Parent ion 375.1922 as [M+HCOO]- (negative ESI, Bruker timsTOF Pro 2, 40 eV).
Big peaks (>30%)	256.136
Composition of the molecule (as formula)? C19H26N2O3
Elemental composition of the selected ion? C20H27N2O5-
Best-matching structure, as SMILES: CNC(=O)CC1(O)CCCN(C(=O)c2ccc(C)c3c2CCC3)C1
